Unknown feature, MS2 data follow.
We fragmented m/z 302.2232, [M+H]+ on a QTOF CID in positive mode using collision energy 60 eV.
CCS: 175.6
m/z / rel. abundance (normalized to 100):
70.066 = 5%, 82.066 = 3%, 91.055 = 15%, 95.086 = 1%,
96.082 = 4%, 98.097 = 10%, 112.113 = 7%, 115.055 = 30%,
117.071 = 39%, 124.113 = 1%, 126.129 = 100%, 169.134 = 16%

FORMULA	C18H27N3O
GROUPS	tertiary amine, urea, benzene ring, piperidine
SMILES	C(CNC(=O)NC1Cc2ccccc2C1)C1CCN(C)CC1
